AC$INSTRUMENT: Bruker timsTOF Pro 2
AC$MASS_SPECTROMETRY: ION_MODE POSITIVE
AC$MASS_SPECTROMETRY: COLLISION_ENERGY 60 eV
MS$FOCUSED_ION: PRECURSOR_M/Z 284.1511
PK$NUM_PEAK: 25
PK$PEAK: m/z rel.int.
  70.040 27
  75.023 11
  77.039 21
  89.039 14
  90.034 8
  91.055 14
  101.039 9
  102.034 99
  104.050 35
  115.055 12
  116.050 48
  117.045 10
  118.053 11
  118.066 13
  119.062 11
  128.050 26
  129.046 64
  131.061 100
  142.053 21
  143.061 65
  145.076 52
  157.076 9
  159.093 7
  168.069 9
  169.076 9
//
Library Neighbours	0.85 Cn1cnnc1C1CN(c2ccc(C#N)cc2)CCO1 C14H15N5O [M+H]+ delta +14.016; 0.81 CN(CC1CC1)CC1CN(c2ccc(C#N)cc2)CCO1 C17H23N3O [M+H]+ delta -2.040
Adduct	[M+H]+
Neutral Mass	283.1433
Candidate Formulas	C15H17N5O (+1.8 ppm), C13H22N3O2P (-4.0 ppm), C14H22ClN3O (-4.6 ppm), C10H17F4N5 (+6.4 ppm); 16 CHNOPSFCl formulas within 10 ppm
Formula	C15H17N5O
Diagnostic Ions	77.039 = phenyl
Groups	aniline nitrogen; nitrile; benzene ring; morpholine
Name	4-[2-(4-ethyl-4H-1,2,4-triazol-3-yl)morpholin-4-yl]benzonitrile
Smiles	CCn1cnnc1C1CN(c2ccc(C#N)cc2)CCO1
